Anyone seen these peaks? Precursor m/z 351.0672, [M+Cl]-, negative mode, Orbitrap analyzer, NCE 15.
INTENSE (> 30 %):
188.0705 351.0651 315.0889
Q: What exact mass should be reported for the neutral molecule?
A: 316.0979
Q: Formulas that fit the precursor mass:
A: C17H17ClN2O2 (-0.2 ppm), C8H19ClFN6O2P (-0.5 ppm), C11H17F4N2O2P (+4.5 ppm); 26 CHNOPSFCl formulas within 5 ppm
Q: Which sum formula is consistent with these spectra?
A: C17H17ClN2O2
Q: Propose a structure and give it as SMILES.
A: O=C(NCC1(O)CCc2ccccc21)Nc1ccccc1Cl
